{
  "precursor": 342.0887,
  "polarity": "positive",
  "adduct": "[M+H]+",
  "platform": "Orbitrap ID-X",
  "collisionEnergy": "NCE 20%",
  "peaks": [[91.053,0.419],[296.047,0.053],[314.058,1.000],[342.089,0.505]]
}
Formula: C19H16ClNO3
Smiles: CCOC(=O)c1cnc2cc(Cl)ccc2c1OCc1ccccc1
